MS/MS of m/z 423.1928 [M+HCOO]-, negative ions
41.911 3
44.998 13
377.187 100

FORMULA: C23H26N2O3
PRECURSOR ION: C24H27N2O5-
SMILES: CCOc1ccc(CC(=O)Nc2ccc3c(c2)CCCN3C(=O)C2CC2)cc1
INSTRUMENT: Orbitrap ID-X
COLLISION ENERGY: NCE 15
